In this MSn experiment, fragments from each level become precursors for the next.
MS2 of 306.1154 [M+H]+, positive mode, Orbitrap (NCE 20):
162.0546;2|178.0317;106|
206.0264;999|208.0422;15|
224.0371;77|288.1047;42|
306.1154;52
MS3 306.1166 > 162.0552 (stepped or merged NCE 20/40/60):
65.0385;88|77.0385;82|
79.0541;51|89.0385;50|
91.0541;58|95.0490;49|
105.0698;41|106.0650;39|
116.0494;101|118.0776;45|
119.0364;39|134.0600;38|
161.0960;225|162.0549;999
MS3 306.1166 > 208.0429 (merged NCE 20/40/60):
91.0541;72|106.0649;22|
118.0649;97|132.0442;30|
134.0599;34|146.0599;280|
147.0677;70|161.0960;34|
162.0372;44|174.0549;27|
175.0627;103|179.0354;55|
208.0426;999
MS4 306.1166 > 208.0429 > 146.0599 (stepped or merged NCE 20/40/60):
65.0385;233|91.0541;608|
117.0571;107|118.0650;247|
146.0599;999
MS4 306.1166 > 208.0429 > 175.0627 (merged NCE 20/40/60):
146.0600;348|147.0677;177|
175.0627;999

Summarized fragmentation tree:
C16H20NO3S+ -(C7H12OS)-> C9H8NO2+
C16H20NO3S+ -(C6H10O)-> C10H10NO2S+ -(CH2OS)-> C9H8NO+
C16H20NO3S+ -(C6H10O)-> C10H10NO2S+ -(HS)-> C10H9NO2+
1. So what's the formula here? C16H19NO3S
2. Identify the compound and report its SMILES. [S+]([O-])(c1c(O)c2ccccc2n(C)c1=O)C1CCCCC1
